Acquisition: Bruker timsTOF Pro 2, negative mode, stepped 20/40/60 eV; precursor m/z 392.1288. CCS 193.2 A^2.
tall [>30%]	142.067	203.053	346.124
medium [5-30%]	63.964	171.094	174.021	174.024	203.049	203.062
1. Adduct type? [M+HCOO]-
2. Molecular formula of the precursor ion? C18H22N3O5S-
3. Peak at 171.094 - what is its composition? C11H11N2-
4. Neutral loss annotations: CH2O2 (formic acid from the adduct) to 346.124
5. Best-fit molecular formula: C17H21N3O3S
6. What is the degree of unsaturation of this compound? 9
7. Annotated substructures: nitrile, urea, benzene ring, pyrrolidine
8. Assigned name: (3S,4R)-3-cyano-N-[(1,1-dioxo-1lambda6-thiolan-2-yl)methyl]-4-phenylpyrrolidine-1-carboxamide
9. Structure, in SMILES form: N#CC1CN(C(=O)NCC2CCCS2(=O)=O)CC1c1ccccc1
